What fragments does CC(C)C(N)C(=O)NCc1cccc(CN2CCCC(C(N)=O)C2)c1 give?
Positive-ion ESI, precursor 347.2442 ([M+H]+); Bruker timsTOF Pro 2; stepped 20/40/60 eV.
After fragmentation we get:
# Ion m/z;INTENSITY
347.245;1.00
105.071;0.57
120.081;0.33
231.150;0.09
248.176;0.08
77.039;0.07
103.055;0.07
79.055;0.06
72.081;0.06
302.224;0.05
330.218;0.04
191.155;0.04
219.151;0.04
174.128;0.03
148.076;0.02
91.055;0.02
203.155;0.02
93.070;0.02
